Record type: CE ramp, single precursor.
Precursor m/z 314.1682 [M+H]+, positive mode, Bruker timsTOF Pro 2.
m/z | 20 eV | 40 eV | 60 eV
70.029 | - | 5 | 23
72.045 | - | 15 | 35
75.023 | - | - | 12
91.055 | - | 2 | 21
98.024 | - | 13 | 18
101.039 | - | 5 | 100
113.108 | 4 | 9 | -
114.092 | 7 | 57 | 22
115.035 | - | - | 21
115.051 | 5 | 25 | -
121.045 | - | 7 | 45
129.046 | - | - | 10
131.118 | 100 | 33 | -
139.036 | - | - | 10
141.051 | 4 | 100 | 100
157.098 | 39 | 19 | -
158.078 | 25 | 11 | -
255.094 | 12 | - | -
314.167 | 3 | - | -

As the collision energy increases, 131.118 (C6H15N2O+) gives way to 101.039 (C8H5+) as the dominant ion.
Question: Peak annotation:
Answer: 255.094 C12H13F2N2O2+, 158.078 C8H10F2N+, 157.098 C7H13N2O2+, 141.051 C8H7F2+, 139.036 C8H5F2+, 131.118 C6H15N2O+, 121.045 C8H6F+, 115.051 C4H7N2O2+
Question: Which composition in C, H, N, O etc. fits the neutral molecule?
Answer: C15H21F2N3O2
Question: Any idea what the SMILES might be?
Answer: Fc1c(F)cccc1CCNC(=O)NCCC(=O)NC(C)C
Question: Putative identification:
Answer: 3-({[2-(2,3-difluorophenyl)ethyl]carbamoyl}amino)-N-(propan-2-yl)propanamide
